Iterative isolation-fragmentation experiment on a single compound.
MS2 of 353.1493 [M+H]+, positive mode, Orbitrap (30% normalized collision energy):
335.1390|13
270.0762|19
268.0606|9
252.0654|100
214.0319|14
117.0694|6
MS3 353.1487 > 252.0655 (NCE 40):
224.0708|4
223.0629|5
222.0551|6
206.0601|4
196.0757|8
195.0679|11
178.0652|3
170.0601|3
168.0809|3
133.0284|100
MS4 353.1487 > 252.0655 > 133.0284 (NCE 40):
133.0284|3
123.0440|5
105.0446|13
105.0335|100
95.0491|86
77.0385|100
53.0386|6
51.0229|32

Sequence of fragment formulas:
C20H21N2O4+ -(C5H11NO)-> C15H10NO3+ -(C7H5NO)-> C8H5O2+
1. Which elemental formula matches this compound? C20H20N2O4
2. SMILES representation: O=C(O)c1cccc(C(=O)Nc2cccc(C(=O)N3CCCCC3)c2)c1
